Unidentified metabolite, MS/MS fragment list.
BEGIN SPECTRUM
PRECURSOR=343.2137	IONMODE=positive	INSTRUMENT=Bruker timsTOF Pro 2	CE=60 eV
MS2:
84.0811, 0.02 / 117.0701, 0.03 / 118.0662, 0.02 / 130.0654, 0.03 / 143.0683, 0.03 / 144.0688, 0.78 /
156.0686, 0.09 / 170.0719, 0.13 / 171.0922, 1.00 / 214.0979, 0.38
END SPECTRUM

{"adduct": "[M+H]+", "formula": "C19H26N4O2", "smiles": "CCN(CC1CCCO1)C(=O)NC(C)c1cccc(-n2ccnc2)c1"}
